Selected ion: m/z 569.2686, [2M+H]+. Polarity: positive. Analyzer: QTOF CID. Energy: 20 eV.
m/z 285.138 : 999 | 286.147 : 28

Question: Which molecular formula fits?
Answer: C12H20N4O2S
Question: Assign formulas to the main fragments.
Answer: 285.138 C12H21N4O2S+
